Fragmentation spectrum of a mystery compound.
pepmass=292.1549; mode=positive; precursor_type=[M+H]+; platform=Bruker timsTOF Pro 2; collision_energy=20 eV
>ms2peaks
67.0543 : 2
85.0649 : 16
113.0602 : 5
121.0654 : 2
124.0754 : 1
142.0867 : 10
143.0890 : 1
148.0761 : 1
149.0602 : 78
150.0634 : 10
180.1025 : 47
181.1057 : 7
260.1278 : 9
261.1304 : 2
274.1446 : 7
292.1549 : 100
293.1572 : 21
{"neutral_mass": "291.1471", "precursor_ion": "C16H22NO4+", "fragments": "180.1025 C10H14NO2+, 149.0602 C9H9O2+, 85.0649 C5H9O+", "formula": "C16H21NO4", "rdbe": "7", "groups": "ester; amide; methoxy; benzene ring", "smiles": "COC(=O)c1ccc(CN(C)C(=O)C2CCOCC2)cc1", "name": "methyl 4-{[N-methyl-1-(oxan-4-yl)formamido]methyl}benzoate"}
